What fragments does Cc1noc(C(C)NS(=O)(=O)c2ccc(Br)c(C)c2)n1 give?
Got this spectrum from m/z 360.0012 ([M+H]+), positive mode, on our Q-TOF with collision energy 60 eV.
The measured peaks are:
strong (>30%): 90.0466 [C7H6+] 89.0387 [C7H5+] 168.9649 [C7H6Br+]
weak (<5%): 85.0399 [C3H5N2O+]
CCS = 172.9
